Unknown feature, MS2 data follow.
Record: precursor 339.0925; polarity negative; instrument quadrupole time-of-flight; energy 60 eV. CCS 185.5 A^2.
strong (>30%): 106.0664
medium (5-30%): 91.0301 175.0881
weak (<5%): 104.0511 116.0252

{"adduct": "[M-H]-", "formula": "C17H16N4O2S", "smiles": "Cc1ccc(NC(=O)C2CSCN2C(=O)c2c[nH]c(C#N)c2)cc1"}
